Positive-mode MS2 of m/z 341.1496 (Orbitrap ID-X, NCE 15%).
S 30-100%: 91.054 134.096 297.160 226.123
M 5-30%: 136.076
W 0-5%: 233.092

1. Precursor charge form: [M+H]+
2. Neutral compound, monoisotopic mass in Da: 340.1423
3. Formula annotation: C19H20N2O4
4. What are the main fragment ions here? 297.160 C18H21N2O2+, 136.076 C8H10NO+, 134.096 C9H12N+, 91.054 C7H7+
5. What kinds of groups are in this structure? amide; ketone; carbamate; benzene ring
6. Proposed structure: CC(NC(=O)OCc1ccccc1)C(=O)NCC(=O)c1ccccc1
